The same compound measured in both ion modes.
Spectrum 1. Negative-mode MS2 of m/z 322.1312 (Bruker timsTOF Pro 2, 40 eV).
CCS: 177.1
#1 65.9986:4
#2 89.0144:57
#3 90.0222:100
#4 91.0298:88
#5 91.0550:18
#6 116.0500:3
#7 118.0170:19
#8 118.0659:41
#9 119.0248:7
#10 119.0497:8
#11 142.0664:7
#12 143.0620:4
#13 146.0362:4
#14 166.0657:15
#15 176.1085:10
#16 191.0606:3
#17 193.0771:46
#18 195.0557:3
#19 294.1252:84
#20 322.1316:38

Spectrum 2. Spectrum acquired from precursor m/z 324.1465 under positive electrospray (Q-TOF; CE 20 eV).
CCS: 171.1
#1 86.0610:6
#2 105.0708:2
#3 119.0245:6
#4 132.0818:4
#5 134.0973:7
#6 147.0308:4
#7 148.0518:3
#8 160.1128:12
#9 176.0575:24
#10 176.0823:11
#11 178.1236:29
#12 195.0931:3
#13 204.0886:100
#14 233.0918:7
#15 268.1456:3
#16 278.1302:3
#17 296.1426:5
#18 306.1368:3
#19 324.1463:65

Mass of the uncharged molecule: 323.1385 from 322.1312 as [M-H]-, 323.1392 from 324.1465 as [M+H]+.
{"formula": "C17H17N5O2", "fragments": "from the [M-H]- precursor, 176.1085 C11H14NO-; 166.0657 C12H8N-; 119.0497 C8H7O-; 118.0659 C8H8N-; 91.0550 C7H7-", "smiles": "O=C(c1ccc2[nH]nnc2n1)N1CCCOC(c2ccccc2)C1"}
